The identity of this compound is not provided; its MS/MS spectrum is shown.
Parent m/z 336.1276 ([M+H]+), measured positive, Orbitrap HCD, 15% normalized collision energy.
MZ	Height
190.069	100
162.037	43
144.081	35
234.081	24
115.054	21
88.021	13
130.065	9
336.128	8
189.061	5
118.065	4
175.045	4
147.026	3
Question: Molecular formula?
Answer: C18H17N5S
Question: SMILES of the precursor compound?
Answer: C(#Cc1ccccc1)CNCCSc1nnnn1-c1ccccc1
